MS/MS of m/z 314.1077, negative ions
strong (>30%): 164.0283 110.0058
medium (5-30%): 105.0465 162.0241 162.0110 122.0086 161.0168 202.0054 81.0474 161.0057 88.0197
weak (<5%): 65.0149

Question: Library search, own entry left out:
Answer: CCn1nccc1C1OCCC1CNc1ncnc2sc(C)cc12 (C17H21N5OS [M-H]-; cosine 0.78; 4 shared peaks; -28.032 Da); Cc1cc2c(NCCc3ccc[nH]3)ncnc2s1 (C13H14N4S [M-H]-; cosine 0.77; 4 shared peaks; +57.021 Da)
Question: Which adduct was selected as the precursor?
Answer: [M-H]-
Question: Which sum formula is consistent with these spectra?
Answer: C15H17N5OS
Question: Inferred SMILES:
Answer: Cc1cc2c(NC3CCOC3c3nccn3C)ncnc2s1
Question: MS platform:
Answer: Bruker timsTOF Pro 2
Question: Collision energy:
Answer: 60 eV
Question: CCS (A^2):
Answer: 176.1
